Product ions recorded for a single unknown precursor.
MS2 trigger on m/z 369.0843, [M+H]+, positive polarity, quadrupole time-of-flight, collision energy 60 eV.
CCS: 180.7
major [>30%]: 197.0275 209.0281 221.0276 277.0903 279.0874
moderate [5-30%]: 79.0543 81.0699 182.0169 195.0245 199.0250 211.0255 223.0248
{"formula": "C17H18ClFN2O2S", "smiles": "O=S1(=O)CCC2(CCCN(c3ccnc4cc(F)c(Cl)cc34)C2)C1", "name": "7-(6-chloro-7-fluoroquinolin-4-yl)-2lambda6-thia-7-azaspiro[4.5]decane-2,2-dione"}
